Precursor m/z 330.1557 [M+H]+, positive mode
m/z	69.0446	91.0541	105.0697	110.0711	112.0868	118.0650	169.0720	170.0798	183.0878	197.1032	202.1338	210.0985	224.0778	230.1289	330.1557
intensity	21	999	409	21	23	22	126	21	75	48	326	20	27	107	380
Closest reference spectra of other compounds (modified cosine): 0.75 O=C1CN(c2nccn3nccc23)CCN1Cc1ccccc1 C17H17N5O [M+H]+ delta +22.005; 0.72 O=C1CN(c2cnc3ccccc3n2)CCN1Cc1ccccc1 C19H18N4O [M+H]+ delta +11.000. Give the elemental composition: C16H19N5O3. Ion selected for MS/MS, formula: C16H20N5O3+. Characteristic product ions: 91.0541 = benzyl/tropylium. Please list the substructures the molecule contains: lactam; methoxy; benzene ring; piperazine. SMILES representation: COc1nc(OC)nc(N2CCN(Cc3ccccc3)C(=O)C2)n1. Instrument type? Orbitrap ID-X. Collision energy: NCE 45.
